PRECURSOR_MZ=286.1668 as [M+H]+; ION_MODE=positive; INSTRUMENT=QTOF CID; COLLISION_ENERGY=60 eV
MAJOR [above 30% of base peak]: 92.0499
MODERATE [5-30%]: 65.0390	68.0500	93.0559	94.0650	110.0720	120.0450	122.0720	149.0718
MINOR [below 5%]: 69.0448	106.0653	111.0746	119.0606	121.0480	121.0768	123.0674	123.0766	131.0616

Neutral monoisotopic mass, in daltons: 285.1590. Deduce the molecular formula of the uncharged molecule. C15H19N5O. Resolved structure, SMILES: Cc1cncc(C(=O)NCc2nnc(C3CCC3)n2C)c1.
